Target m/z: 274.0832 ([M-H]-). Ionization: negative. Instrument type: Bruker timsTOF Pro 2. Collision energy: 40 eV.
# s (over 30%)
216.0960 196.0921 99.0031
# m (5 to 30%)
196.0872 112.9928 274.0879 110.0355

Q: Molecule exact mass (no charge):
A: 275.0904
Q: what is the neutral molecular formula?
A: C11H15F2N3OS
Q: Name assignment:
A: 2-(4,4-difluoro-3-methylpiperidin-1-yl)-N-(1,3-thiazol-2-yl)acetamide
Q: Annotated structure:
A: CC1CN(CC(=O)Nc2nccs2)CCC1(F)F
